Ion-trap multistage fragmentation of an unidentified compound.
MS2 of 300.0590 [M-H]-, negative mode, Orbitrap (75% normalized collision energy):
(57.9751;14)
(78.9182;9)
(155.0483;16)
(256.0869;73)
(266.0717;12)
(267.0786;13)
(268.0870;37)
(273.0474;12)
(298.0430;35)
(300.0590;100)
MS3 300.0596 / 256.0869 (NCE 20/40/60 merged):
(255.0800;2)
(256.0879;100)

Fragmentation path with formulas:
C18H10N3S-, minus CS gives C17H10N3-
{"formula": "C18H11N3S", "smiles": "N#Cc1c(-c2ccccc2)cc(=S)n2c1[nH]c1ccccc12"}
